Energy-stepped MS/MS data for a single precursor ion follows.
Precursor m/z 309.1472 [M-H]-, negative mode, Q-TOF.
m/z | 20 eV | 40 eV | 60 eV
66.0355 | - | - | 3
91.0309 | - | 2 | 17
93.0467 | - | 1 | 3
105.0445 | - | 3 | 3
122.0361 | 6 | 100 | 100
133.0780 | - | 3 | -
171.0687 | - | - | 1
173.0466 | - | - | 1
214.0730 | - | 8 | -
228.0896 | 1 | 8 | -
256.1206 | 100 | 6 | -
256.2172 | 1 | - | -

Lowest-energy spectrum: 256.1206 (C13H14N5O-) on top. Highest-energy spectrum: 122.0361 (C5H4N3O-) on top.
Fragments	256.1206 C13H14N5O-; 122.0361 C5H4N3O-; 91.0309 C5H3N2-
Formula	C16H18N6O
Smiles	Cc1cc(NC(=O)c2ccc(NC3CC3)nc2)n(CCC#N)n1
